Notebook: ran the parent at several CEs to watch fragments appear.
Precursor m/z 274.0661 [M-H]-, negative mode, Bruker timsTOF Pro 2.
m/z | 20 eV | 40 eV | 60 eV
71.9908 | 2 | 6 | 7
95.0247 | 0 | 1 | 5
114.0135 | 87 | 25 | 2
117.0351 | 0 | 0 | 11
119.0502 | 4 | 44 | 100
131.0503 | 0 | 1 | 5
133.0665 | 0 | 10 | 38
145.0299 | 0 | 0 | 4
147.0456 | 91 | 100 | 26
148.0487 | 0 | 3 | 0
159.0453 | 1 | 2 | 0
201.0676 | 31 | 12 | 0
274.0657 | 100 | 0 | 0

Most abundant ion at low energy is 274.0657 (C13H12N3O2S-); at high energy it is 119.0502 (C8H7O-).
1. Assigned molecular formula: C13H13N3O2S
2. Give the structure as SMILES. c12ccccc1CC(C(=O)Nc1nc(C)ns1)CO2
